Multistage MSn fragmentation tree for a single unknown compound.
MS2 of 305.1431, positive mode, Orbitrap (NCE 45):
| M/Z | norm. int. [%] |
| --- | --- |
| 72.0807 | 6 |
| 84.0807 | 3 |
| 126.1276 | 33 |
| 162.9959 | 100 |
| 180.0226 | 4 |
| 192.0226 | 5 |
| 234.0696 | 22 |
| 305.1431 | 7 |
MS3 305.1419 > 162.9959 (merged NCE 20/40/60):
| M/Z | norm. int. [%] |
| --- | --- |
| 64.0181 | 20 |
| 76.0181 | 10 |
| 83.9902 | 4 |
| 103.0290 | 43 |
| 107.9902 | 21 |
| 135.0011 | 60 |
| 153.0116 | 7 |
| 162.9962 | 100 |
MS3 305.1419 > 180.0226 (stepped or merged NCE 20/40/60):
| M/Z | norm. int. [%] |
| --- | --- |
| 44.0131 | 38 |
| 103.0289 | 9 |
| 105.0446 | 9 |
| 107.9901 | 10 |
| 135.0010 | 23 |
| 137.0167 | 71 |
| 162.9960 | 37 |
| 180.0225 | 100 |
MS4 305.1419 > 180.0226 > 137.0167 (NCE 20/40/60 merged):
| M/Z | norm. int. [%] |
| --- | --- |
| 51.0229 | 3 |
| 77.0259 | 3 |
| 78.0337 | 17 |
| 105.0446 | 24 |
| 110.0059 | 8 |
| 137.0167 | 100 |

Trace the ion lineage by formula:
C15H21N4OS+ -(C8H18N2)-> C7H3N2OS+
C15H21N4OS+ -(C8H15N)-> C7H6N3OS+ -(CHNO)-> C6H5N2S+
1. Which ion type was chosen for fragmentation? [M+H]+
2. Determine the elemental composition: C15H20N4OS
3. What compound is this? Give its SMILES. O=C(NCCCCN1CCCC1)c1ccc2nsnc2c1
